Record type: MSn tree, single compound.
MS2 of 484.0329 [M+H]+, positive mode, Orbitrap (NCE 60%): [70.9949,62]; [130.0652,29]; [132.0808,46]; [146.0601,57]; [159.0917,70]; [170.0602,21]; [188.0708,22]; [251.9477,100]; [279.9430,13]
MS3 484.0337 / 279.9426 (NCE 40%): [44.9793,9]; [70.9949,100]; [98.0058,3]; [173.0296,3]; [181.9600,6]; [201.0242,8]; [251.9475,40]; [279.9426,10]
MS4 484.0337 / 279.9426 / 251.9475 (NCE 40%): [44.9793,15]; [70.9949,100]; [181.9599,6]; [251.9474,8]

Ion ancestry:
C22H19BrN3O3S+, minus C11H12N2O2 gives C11H7BrNOS+, minus CO gives C10H7BrNS+
Elemental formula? C22H18BrN3O3S. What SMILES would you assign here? O=C(Cc1csc(-c2cccc(Br)c2)n1)NC(Cc1c[nH]c2ccccc12)C(=O)O.
